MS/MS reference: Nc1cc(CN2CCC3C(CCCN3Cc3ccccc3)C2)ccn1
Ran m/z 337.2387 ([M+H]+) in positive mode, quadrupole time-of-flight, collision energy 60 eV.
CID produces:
{"msms": [[80.0506,0.145,"C5H6N+"],[91.0548,1.000,"C7H7+"],[96.0811,0.047,"C6H10N+"],[107.0610,0.109,"C6H7N2+"],[108.0686,0.048,"C6H8N2+"],[110.0982,0.031,"C7H12N+"],[121.0762,0.040,"C7H9N2+"],[132.0675,0.034,"C8H8N2+"]]}
CCS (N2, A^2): 190.2
